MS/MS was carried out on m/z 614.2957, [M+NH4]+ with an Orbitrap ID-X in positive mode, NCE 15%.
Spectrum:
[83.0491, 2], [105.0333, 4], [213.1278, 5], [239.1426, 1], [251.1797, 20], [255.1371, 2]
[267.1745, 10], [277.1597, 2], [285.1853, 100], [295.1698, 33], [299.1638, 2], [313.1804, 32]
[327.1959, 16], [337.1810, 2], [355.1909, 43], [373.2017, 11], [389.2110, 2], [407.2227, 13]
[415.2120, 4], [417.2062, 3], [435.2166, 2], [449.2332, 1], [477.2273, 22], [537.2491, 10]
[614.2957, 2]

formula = C33H40O10
smiles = CC(=O)OC1C(C)=CC(=O)C(OC(C)=O)C(C)(C)C=CC(C)C(=O)C2(OC(C)=O)CC(C)C(OC(=O)c3ccccc3)C12
